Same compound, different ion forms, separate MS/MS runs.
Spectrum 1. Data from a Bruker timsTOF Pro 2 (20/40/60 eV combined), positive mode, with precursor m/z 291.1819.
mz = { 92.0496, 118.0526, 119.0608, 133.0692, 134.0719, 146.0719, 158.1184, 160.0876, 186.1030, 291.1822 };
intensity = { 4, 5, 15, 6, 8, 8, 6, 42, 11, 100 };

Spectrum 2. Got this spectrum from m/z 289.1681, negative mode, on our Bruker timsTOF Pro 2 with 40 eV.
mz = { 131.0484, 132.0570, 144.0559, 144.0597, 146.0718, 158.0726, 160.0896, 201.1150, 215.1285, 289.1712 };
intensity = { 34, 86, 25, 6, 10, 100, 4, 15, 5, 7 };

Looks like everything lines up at 290.1746 from 291.1819 as [M+H]+, 290.1754 from 289.1681 as [M-H]- neutral.
{"formula": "C15H22N4O2", "fragments": "from the [M+H]+ precursor, 186.1030 C11H12N3+, 160.0876 C9H10N3+, 146.0719 C8H8N3+, 134.0719 C7H8N3+, 119.0608 C7H7N2+", "smiles": "COCC(O)CN1CCN(c2nc3ccccc3[nH]2)CC1"}
